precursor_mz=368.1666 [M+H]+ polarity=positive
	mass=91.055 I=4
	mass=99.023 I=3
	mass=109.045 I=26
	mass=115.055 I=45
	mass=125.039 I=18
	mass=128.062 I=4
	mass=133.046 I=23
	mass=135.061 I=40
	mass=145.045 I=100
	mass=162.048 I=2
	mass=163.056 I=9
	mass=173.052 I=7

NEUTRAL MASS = 367.1584
FORMULA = C22H22FNO3
SMILES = O=C(C1CC1c1ccc(F)cc1)N1CCC(C(=O)O)(c2ccccc2)CC1
INSTRUMENT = Bruker timsTOF Pro 2
COLLISION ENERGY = 60 eV
CCS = 191.1
